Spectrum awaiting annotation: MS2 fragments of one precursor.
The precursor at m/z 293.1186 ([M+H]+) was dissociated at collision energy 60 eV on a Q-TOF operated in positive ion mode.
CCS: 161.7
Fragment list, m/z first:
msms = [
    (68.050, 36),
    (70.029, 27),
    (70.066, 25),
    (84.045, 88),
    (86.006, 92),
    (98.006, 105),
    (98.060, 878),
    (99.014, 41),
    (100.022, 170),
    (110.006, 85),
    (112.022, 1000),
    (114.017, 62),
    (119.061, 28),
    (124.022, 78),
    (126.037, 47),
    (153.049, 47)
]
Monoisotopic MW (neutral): 292.1106. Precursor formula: C12H17N6OS+. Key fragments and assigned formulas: 124.022 C6H6NS+, 112.022 C5H6NS+, 110.006 C5H4NS+, 100.022 C4H6NS+, 98.060 C5H8NO+, 98.006 C4H4NS+, 86.006 C3H4NS+, 84.045 C4H6NO+. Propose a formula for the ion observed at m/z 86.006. C3H4NS+. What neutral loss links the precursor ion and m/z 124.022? C6H11N5O. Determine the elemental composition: C12H16N6OS. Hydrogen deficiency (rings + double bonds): 8. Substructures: tertiary amine; morpholine; thiazole. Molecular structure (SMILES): c1csc(C2CN(Cc3nnnn3C3CC3)CCO2)n1. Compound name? 4-[(1-cyclopropyl-1H-1,2,3,4-tetrazol-5-yl)methyl]-2-(1,3-thiazol-2-yl)morpholine.
